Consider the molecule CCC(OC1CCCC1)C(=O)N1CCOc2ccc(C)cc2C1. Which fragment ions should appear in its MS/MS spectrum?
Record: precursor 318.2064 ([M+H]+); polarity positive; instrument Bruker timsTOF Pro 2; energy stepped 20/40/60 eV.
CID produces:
tall (> 30 %)	130.087 [C6H12NO2+] / 250.144 [C14H20NO3+]
medium (5–30 %)	112.076 [C6H10NO+] / 164.108 [C10H14NO+] / 318.208 [C19H28NO3+]
short (≤ 5 %)	72.045 [C3H6NO+] / 91.055 [C7H7+] / 119.086 [C9H11+] / 121.065 [C8H9O+] / 147.081 [C10H11O+] / 198.150 [C11H20NO2+]
